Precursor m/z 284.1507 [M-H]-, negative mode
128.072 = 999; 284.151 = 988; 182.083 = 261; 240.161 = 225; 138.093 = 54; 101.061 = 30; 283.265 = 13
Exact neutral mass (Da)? 285.1576
Which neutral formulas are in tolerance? C14H23NO5 (+1.2 ppm), C8H24N5O4P (+4.9 ppm), C12H22F3NO3 (+9.8 ppm); 14 CHNOPSFCl formulas within 10 ppm
Identify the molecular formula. C14H23NO5
Which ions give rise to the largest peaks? 240.161 C13H22NO3-; 182.083 C9H12NO3-; 138.093 C8H12NO-; 128.072 C6H10NO2-
Which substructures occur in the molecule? carboxylic acid, amide, piperidine
Any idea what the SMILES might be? O=C(O)C1CCCN(C(=O)CCOCC2CCCO2)C1
Instrument: Bruker timsTOF Pro 2
Collision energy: 20 eV
Collision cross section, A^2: 167.3
